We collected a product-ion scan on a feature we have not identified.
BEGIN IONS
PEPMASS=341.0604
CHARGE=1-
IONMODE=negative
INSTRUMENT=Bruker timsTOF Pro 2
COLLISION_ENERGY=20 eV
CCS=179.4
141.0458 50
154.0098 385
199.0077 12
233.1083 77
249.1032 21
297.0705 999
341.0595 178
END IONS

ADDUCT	[M-H]-
FORMULA	C17H14N2O4S
SMILES	Cc1cc(S(=O)(=O)N2CCc3ccc(C#N)cc32)ccc1C(=O)O
